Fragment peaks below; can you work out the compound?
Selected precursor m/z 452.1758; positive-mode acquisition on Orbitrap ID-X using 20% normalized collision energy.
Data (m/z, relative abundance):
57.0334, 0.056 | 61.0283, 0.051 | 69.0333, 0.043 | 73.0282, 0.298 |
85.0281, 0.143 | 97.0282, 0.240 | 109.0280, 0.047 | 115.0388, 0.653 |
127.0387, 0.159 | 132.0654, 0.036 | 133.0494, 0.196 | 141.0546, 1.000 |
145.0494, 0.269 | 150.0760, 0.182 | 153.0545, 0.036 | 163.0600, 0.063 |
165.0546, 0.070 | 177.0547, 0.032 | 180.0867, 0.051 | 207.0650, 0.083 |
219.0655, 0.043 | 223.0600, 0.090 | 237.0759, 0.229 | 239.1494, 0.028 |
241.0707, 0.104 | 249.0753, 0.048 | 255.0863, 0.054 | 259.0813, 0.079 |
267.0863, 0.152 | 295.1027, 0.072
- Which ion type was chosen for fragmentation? [M+NH4]+
- Top-ranked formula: C18H26O12
- Compound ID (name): 2-(4-Hydroxy-3-methoxyphenoxy)-6-[(3,4,5-trihydroxyoxan-2-yl)oxymethyl]oxane-3,4,5-triol
- Best-matching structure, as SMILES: COc1cc(OC2OC(COC3OCC(O)C(O)C3O)C(O)C(O)C2O)ccc1O
